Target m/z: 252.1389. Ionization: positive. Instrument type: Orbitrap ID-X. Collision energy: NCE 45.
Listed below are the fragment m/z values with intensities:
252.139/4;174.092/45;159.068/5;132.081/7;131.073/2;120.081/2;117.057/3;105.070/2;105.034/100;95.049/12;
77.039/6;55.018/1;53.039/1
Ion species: [M+H]+. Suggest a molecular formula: C17H17NO. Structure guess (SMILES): Cc1ccc(C)c(NC=CC(=O)c2ccccc2)c1.
